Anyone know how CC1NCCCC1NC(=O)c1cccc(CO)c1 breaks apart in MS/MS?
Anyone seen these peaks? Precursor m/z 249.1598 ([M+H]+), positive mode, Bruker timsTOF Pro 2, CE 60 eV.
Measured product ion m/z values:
89.039/100 [C7H5+]
98.097/21 [C6H12N+]
77.039/11 [C6H5+]
82.065/10 [C5H8N+]
70.065/10 [C4H8N+]
83.073/8 [C5H9N+]
135.045/7 [C8H7O2+]
79.054/5 [C6H7+]
63.023/4 [C5H3+]
107.050/3 [C7H7O+]
68.050/3 [C4H6N+]
96.081/2 [C6H10N+]
